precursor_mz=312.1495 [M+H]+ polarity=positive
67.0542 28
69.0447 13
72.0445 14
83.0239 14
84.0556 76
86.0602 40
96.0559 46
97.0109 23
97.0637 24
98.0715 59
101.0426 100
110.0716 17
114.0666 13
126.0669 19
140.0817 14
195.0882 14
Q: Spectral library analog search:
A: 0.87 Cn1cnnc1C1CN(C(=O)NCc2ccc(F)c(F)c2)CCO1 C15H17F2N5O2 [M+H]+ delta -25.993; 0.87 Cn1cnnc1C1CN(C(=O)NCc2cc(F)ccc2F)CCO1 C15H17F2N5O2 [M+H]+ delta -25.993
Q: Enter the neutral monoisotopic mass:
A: 311.1416
Q: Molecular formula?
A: C13H21N5O2S
Q: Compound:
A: 2-(4-methyl-4H-1,2,4-triazol-3-yl)-N-[(thiolan-2-yl)methyl]morpholine-4-carboxamide
Q: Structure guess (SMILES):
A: Cn1cnnc1C1CN(C(=O)NCC2CCCS2)CCO1
Q: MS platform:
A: Bruker timsTOF Pro 2
Q: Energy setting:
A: 60 eV
Q: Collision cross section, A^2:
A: 168.5
